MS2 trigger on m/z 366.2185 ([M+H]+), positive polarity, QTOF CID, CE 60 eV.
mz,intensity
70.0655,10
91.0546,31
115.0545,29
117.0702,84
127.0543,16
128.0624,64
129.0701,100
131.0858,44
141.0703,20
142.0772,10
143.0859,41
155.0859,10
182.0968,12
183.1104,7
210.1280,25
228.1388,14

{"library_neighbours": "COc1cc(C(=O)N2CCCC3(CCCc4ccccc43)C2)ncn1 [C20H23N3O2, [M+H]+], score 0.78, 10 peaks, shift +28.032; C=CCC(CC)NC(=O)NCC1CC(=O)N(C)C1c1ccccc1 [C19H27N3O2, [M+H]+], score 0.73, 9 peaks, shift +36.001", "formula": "C22H27N3O2", "fragments": "143.0859 C11H11+, 131.0858 C10H11+, 129.0701 C10H9+, 128.0624 C10H8+, 117.0702 C9H9+", "smiles": "Cc1noc(C2CC2)c1NC(=O)N1CCCC1C1CCCc2ccccc21"}
